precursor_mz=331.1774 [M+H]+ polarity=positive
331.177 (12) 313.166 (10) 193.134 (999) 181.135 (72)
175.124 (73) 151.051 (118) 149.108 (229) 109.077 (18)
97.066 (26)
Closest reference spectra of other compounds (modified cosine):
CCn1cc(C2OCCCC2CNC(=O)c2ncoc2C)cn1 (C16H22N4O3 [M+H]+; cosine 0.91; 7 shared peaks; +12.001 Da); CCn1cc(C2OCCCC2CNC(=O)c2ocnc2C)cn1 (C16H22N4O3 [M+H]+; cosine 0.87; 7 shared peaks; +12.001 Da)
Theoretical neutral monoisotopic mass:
330.1692
Assigned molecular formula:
C17H22N4O3
Structure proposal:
CCn1cc(C2OCCCC2CNC(=O)c2ncccc2O)cn1
Instrument:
Bruker timsTOF Pro 2
CE:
20 eV
CCS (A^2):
179.7
